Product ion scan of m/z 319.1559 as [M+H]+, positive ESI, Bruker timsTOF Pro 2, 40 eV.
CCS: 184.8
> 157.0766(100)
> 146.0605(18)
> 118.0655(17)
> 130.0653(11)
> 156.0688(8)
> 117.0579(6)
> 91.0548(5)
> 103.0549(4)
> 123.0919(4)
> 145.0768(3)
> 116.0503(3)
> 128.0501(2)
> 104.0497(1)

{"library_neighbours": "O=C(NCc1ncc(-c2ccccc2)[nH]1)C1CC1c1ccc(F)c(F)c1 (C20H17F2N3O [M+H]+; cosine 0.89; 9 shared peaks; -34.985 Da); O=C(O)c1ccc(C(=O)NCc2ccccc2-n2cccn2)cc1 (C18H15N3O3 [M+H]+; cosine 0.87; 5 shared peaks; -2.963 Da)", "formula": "C19H18N4O", "fragments": "157.0766 C10H9N2+; 146.0605 C9H8NO+; 118.0655 C8H8N+", "smiles": "C1(C(=O)NCc2nccn2-c2ccccc2)CC1c1cccnc1"}
